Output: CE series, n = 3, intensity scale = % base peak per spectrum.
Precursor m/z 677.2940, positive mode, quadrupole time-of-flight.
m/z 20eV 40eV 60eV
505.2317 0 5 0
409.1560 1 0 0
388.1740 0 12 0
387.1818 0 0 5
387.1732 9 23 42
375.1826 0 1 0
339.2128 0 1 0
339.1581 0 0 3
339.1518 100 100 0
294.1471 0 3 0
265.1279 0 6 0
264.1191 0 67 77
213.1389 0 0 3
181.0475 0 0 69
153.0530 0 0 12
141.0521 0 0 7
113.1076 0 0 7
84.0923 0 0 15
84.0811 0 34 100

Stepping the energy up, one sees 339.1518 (C17H21F2N2O3+) lose its lead to 84.0811 (C5H10N+).
adduct	[2M+H]+
fragments	339.1518 C17H21F2N2O3+; 84.0923 C6H12+; 84.0811 C5H10N+
formula	C17H20F2N2O3
smiles	C(NC1(C)CCN(C(=O)C2CC2c2ccc(F)cc2F)C1)C(=O)O
